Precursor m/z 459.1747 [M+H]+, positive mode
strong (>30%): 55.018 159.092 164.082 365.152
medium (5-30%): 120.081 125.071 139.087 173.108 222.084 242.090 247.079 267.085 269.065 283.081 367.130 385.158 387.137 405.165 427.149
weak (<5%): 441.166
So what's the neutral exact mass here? 458.1678. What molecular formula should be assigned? C22H21F3N6O2. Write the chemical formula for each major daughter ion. 365.152 C19H18FN6O+; 159.092 C10H11N2+; 55.018 C3H3O+. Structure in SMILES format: C=CC(=O)Nc1cc(C)ccc1Nc1nc(Nc2cc(OC)ncc2C)ncc1C(F)(F)F. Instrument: Orbitrap ID-X. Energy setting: NCE 45.
